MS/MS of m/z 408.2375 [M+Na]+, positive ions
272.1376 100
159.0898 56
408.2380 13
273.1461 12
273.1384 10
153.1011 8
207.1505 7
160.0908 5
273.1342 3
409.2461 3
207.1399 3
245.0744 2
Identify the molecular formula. C21H31N5O2. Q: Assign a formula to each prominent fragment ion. 272.1376 C13H19N3NaO2+, 159.0898 C8H12N2Na+, 153.1011 C8H13N2O+. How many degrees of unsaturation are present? 9. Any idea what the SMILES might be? Cc1ccc(CN(C)C(=O)NCC2CCN(Cc3nc(C)c(C)o3)CC2)nc1. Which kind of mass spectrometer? Bruker timsTOF Pro 2. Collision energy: 40 eV. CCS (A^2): 192.5.
